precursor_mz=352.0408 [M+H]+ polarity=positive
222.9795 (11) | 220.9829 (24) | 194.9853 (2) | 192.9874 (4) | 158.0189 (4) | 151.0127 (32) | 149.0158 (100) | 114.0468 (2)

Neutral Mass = 351.0332
Candidate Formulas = C16H14ClNO4S (+0.9 ppm), C19H11Cl2N3 (+1.5 ppm), C11H15Cl2N5O2S (+3.3 ppm); 118 CHNOPSFCl formulas within 10 ppm
Formula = C16H14ClNO4S
Precursor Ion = C16H15ClNO4S+
Fragments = 220.9829 C11H6ClOS+, 192.9874 C10H6ClS+, 158.0189 C10H6S+
Smiles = O=C(O)C1CN(C(=O)c2ccc(-c3cccc(Cl)c3)s2)CCO1
Name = 4-[5-(3-chlorophenyl)thiophene-2-carbonyl]morpholine-2-carboxylic acid
Instrument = Bruker timsTOF Pro 2
Collision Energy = 60 eV
Ccs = 181.2
